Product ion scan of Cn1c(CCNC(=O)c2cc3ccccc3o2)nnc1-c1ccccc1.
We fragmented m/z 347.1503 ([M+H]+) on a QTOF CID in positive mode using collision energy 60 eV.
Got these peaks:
	68.0502|28
	77.0392|38
	89.0393|87
	104.0500|89
	118.0661|357
	145.0293|125
	172.0874|50
	186.1033|999
CCS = 190.4
